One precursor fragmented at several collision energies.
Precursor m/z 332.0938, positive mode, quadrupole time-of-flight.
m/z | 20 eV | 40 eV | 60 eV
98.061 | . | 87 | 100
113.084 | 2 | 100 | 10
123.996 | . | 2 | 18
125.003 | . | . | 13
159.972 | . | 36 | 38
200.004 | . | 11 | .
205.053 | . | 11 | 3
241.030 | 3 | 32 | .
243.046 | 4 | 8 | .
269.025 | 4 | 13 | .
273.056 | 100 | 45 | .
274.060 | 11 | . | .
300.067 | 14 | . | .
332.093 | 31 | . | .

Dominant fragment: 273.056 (C12H15Cl2N2O+) at low energy, 98.061 (C5H8NO+) at high energy.
Adduct	[M+H]+
Fragments	300.067 C13H16Cl2N3O+; 273.056 C12H15Cl2N2O+; 269.025 C12H11Cl2N2O+; 241.030 C11H11Cl2N2+; 205.053 C11H10ClN2+; 200.004 C9H8Cl2N+; 159.972 C6H4Cl2N+; 123.996 C6H3ClN+
Formula	C14H19Cl2N3O2
Name	1-[(3,5-dichloropyridin-2-yl)methyl]-2-(methoxymethyl)-N-methylpyrrolidine-2-carboxamide
Smiles	COCC1(C(=O)NC)CCCN1Cc1ncc(Cl)cc1Cl
